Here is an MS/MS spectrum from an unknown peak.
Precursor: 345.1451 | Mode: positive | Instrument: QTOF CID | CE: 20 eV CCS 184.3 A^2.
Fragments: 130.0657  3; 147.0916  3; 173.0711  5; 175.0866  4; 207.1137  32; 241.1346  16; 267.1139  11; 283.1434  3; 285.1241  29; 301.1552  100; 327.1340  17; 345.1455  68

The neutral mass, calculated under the [M+H]+ assumption, is 345.1451 - 1.0073 = 344.1378 Da.
10 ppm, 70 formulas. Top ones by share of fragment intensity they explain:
C9H22FN6O5P +1.4 ppm, 97%
C18H20N2O5 +1.7 ppm, 99%
C13H21ClN6O3 +4.2 ppm, 98%
C12H21N6O4P +4.7 ppm, 100%
Coverage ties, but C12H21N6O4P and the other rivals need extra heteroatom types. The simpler C18H20N2O5 is right (+1.7 ppm; RDBE 10).
Can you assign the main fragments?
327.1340 C18H19N2O4+, loss of water (H2O)
301.1552 C17H21N2O3+, loss of carbon dioxide (CO2)
285.1241 C16H17N2O3+, loss of C2H4O2
267.1139 C16H15N2O2+, loss of C2H6O3
241.1346 C15H17N2O+, loss of C3H4O4
207.1137 C11H15N2O2+, loss of C7H6O3
175.0866 C10H11N2O+, loss of C8H10O4
173.0711 C10H9N2O+, loss of C8H12O4
147.0916 C9H11N2+, loss of C9H10O5
Fragment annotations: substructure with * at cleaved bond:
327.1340 *C(=O)C1(C(=O)Nc2cccc3c2CCN3C(=O)COC)CC=CC1
301.1552 *C1(C(=O)Nc2cccc3c2CCN3C(=O)COC)CC=CC1
285.1241 *OCC(=O)N1CCc2c(NC(=O)C3(*)CC=CC3)cccc21
267.1139 *CC(=O)N1CCc2c(NC(=O)C3(*)CC=CC3)cccc21
Structure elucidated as COCC(=O)N1CCc2c(NC(=O)C3(C(=O)O)CC=CC3)cccc21; its formula is C18H20N2O5.
